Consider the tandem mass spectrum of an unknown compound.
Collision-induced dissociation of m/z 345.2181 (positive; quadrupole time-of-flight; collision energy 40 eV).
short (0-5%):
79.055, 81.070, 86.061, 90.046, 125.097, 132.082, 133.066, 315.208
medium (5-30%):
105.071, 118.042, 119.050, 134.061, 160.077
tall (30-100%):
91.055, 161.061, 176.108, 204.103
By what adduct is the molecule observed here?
[M+H]+
Molecular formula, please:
C20H28N2O3
SMILES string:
O=C(c1ccc(CNC2CCOC23CCCC3)cc1)N1CCOCC1
